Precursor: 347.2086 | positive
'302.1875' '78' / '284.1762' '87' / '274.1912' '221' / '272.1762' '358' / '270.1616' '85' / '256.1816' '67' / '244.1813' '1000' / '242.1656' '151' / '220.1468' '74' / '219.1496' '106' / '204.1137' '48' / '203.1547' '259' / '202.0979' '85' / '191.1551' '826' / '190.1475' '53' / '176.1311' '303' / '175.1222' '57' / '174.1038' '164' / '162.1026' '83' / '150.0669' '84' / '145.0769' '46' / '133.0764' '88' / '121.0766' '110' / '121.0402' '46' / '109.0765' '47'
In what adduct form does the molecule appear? [M+H]+. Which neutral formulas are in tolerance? C18H26N4O3 (+2.4 ppm), C16H28F2N4S (+3.0 ppm), C16H23FN8 (-4.8 ppm), C12H27N8O2P (+5.4 ppm), C15H30N4O3S (-7.3 ppm); 26 CHNOPSFCl formulas within 10 ppm. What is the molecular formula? C18H26N4O3. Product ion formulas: 274.1912 C16H24N3O+, 272.1762 C16H22N3O+, 244.1813 C15H22N3+, 242.1656 C15H20N3+, 176.1311 C11H16N2+, 174.1038 C10H12N3+, 133.0764 C8H9N2+, 121.0766 C7H9N2+. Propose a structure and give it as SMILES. CC1CCCN(c2cc(C(=O)NC3(C(N)=O)CCOCC3)ccn2)C1. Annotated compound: N-(4-carbamoyloxan-4-yl)-2-(3-methylpiperidin-1-yl)pyridine-4-carboxamide. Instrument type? Bruker timsTOF Pro 2. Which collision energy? 60 eV. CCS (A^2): 190.7.
